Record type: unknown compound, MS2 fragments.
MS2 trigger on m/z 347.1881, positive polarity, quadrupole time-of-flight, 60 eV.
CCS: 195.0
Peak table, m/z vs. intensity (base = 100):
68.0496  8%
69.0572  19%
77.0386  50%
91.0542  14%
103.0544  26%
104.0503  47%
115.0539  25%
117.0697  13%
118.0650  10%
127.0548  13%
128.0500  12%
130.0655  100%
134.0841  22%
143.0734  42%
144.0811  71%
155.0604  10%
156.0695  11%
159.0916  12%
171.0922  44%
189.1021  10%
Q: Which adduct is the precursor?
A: [M+H]+
Q: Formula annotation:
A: C21H22N4O
Q: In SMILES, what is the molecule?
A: Cc1nn(-c2ccccc2)cc1CNc1ccc2c(c1)CCCC(=O)N2
Q: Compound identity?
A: 7-{[(3-methyl-1-phenyl-1H-pyrazol-4-yl)methyl]amino}-2,3,4,5-tetrahydro-1H-1-benzazepin-2-one
